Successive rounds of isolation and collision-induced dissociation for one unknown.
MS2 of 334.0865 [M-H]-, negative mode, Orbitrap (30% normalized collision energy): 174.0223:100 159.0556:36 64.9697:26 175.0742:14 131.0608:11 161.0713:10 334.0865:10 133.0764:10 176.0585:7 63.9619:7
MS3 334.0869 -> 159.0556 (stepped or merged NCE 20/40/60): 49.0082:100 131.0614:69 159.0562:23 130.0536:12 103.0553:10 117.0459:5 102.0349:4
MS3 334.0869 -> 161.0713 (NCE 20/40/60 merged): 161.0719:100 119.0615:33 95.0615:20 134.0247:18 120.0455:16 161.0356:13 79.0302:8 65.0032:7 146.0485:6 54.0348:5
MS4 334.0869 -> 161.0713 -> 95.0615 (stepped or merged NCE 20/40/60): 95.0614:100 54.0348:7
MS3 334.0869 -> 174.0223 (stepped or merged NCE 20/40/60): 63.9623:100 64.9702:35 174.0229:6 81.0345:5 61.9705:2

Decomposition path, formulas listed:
C15H16N3O4S- -(C6H9NO3S)-> C9H7N2O-
C15H16N3O4S- -(C6H7NO3S)-> C9H9N2O- -(C4H2O)-> C5H7N2-
C15H16N3O4S- -(C9H8N2O)-> C6H8NO3S-
Formula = C15H17N3O4S
Smiles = Cc1ccc(CNS(=O)(=O)c2ccc(-c3n[nH]c(C)c3C)o2)o1
Name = 5-(3,4-DIMETHYL-1H-PYRAZOL-5-YL)-N-[(5-METHYLFURAN-2-YL)METHYL]FURAN-2-SULFONAMIDE
